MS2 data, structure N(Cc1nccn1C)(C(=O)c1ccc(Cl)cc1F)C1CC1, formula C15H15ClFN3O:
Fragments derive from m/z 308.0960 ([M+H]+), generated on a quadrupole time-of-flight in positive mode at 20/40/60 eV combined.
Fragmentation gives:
Tall (30-100%) | 95.061,308.096 [C15H16ClFN3O+]
Medium (5-30%) | 128.991 [C6H3ClF+],156.987 [C7H3ClFO+]
Short (0-5%) | 108.985
CCS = 166.2
